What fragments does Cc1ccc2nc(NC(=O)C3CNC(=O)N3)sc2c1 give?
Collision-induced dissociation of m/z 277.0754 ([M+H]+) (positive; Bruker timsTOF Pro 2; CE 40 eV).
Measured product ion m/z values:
**short (≤ 5 %)** 123.0266	138.0373	163.0332	167.0454	175.0317
**medium (5–30 %)** 85.0400	164.0168	177.0485	193.0241
**tall (> 30 %)** 165.0487	191.0276
CCS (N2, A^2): 157.2
